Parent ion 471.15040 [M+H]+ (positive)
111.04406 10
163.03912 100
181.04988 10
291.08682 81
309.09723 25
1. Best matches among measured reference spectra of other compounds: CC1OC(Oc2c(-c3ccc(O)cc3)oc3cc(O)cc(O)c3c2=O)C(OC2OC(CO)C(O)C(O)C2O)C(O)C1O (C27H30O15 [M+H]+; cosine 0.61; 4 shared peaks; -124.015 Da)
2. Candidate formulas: C21H26O12 (+1.5 ppm), C16H31N4O6PS2 (+1.8 ppm), C15H28ClFN8O2S2 (-3.8 ppm); 175 CHNOPSFCl formulas within 5 ppm
3. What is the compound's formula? C21H26O12
4. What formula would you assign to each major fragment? 309.09723 C15H17O7+; 291.08682 C15H15O6+; 181.04988 C9H9O4+; 163.03912 C9H7O3+; 111.04406 C6H7O2+
5. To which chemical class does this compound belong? Hydroxycinnamic acids and derivatives
6. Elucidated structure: C(=O)(C=Cc1ccc(O)c(O)c1)OC1C(O)C=CC(OC2OC(CO)C(O)C(O)C2O)C1O
7. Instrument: Orbitrap ID-X
8. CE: NCE 15
